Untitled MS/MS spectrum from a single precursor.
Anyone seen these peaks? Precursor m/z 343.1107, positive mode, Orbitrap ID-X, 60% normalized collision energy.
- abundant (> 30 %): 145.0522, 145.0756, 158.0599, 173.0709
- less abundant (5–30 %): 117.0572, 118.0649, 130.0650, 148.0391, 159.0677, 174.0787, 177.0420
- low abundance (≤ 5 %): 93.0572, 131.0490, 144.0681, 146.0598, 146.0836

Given [M+H]+, one obtains M = 343.1107 - 1.0073 = 342.1034 Da.
Candidate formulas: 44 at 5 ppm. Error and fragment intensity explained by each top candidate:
C10H14N8O6 -0.6 ppm, 100%
C18H18N2O3S -1.1 ppm, 100%
C15H16F2N2O5 +2.0 ppm, 100%
NOTE: C18H18N2O3S and C10H14N8O6 tie on coverage -> reporting C18H18N2O3S (-1.1 ppm, RDBE 11)
Can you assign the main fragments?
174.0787 C10H10N2O+, loss of C8H9O2S
173.0709 C10H9N2O+, loss of C8H10O2S
159.0677 C10H9NO+, loss of C8H10NO2S
158.0599 C10H8NO+, loss of C8H11NO2S
145.0756 C9H9N2+, loss of C9H10O3S
145.0522 C9H7NO+, loss of C9H12NO2S
130.0650 C9H8N+, loss of C9H11NO3S
118.0649 C8H8N+, loss of C10H11NO3S
117.0572 C8H7N+, loss of C10H12NO3S
Fragment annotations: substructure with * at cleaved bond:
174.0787 *NCc1ccc(-c2ccco2)nc1
173.0709 *NCc1ccc(-c2ccco2)nc1
159.0677 *Cc1ccc(-c2ccco2)nc1
158.0599 *Cc1ccc(-c2ccco2)nc1
The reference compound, n1cc(CNS(=O)(=O)c2cc(C)ccc2C)ccc1-c1ccco1, has the formula C18H18N2O3S.
